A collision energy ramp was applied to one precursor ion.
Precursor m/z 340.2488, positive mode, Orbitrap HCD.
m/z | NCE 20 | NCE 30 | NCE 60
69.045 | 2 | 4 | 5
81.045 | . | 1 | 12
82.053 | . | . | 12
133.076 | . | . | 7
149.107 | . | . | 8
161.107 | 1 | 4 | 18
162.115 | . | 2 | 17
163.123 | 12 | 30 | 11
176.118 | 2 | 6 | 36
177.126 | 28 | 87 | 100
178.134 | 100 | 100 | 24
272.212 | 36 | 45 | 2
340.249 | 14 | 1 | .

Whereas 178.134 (C10H16N3+) is the most intense fragment under gentle conditions, 177.126 (C10H15N3+) prevails under harsh ones.
Adduct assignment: [M+H]+. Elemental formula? C20H29N5. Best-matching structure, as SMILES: c1cnc(C(NCc2ccnc(N3CCCC3)c2)C2CCCCC2)[nH]1.
